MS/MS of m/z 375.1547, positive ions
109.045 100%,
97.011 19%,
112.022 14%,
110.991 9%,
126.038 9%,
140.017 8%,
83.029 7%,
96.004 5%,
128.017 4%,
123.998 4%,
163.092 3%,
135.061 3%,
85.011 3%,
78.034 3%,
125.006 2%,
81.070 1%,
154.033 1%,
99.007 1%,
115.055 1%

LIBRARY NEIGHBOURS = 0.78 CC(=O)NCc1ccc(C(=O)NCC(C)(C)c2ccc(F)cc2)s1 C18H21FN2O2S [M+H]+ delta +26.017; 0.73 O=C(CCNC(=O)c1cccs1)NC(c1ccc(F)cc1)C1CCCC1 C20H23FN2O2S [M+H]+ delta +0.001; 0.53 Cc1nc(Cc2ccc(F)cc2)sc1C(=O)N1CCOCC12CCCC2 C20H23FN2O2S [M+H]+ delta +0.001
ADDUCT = [M+H]+
NEUTRAL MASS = 374.1464
FORMULA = C20H23FN2O2S
FRAGMENTS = 163.092 C11H12F+, 109.045 C7H6F+
SMILES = CC(=O)NCc1ccc(C(=O)NCC2(c3ccc(F)cc3)CCCC2)s1
INSTRUMENT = Bruker timsTOF Pro 2
COLLISION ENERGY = 60 eV
CCS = 189.2
